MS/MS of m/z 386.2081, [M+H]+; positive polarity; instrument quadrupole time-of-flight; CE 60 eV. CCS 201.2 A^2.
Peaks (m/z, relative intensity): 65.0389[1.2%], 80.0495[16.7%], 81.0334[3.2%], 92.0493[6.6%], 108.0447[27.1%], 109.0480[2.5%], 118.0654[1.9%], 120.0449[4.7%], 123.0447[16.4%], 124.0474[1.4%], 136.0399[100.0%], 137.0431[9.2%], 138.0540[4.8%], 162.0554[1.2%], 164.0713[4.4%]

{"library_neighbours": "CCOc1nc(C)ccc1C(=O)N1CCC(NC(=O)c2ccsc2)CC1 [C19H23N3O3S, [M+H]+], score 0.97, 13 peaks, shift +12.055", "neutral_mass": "385.2002", "formula": "C21H27N3O4", "precursor_ion": "C21H28N3O4+", "rdbe": "10", "smiles": "CCOc1nc(C)ccc1C(=O)N1CCC(NC(=O)c2cc(C)oc2C)CC1", "name": "N-[1-(2-ethoxy-6-methylpyridine-3-carbonyl)piperidin-4-yl]-2,5-dimethylfuran-3-carboxamide"}
